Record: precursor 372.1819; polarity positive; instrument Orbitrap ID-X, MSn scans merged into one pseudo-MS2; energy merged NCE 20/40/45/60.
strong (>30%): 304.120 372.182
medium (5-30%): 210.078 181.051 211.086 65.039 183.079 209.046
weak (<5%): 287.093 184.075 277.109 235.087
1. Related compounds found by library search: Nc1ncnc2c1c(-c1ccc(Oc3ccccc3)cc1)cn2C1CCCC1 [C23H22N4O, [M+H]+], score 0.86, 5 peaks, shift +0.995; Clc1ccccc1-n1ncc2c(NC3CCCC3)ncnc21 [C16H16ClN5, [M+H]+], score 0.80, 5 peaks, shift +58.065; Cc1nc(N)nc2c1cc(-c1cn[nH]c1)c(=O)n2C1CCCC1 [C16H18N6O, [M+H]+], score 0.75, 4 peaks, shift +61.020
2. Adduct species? [M+H]+
3. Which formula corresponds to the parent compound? C22H21N5O
4. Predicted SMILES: Nc1ncnc2c1c(-c1ccc(Oc3ccccc3)cc1)nn2C1CCCC1
